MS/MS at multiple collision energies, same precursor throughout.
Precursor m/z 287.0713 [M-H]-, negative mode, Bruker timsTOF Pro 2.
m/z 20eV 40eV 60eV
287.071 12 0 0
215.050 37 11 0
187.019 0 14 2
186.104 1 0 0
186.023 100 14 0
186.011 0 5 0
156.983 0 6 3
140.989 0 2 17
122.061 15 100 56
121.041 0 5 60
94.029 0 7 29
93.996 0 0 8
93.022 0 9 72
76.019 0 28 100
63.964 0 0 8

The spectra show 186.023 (C7H8NO3S-) as the strongest signal at low energy, with 76.019 (C5H2N-) taking its place at high energy.
{"fragments": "215.050 C8H11N2O3S-; 187.019 C6H7N2O3S-; 186.023 C7H8NO3S-; 140.989 C5H3NO2S-; 122.061 C7H8NO-; 93.022 C5H3NO-; 76.019 C5H2N-", "formula": "C11H16N2O5S", "smiles": "CN(C(C)C(=O)O)S(=O)(=O)c1ccc(OCC)nc1"}
